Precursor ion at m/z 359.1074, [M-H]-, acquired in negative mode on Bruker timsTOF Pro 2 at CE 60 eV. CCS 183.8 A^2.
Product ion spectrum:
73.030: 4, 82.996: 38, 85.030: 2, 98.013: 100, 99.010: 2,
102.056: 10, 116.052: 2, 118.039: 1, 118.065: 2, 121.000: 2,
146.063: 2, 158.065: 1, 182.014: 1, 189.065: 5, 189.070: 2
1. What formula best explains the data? C18H20N2O4S
2. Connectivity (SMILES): CC(CNC(=O)C(Cc1ccccc1)NC(=O)c1cccs1)C(=O)O
